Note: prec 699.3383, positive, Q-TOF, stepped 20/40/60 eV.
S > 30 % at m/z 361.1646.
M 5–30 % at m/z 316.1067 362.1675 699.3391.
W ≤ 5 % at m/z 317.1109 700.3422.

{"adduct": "[2M+Na]+", "formula": "C19H22N4O2", "fragments": "361.1646 C19H22N4NaO2+, 316.1067 C17H15N3NaO2+", "name": "3-[(dimethylamino)methyl]-N-{4H,5H,6H,7H-pyrazolo[1,5-a]pyridin-2-yl}-1-benzofuran-2-carboxamide", "smiles": "CN(C)Cc1c(C(=O)Nc2cc3n(n2)CCCC3)oc2ccccc12"}
